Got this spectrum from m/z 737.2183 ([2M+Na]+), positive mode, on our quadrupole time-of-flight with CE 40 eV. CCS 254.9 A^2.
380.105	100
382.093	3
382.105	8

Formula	C18H19N3O3S
Precursor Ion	C36H38N6NaO6S2+
